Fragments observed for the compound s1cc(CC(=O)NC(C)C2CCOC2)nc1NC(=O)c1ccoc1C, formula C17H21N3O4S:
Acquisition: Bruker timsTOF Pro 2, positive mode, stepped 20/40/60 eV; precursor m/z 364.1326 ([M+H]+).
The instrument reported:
MZ:99.0813 ab:3
MZ:109.0293 ab:80
MZ:221.0387 ab:8
MZ:248.0497 ab:6
MZ:249.0357 ab:6
MZ:266.0599 ab:3
MZ:364.1330 ab:100
CCS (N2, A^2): 187.4
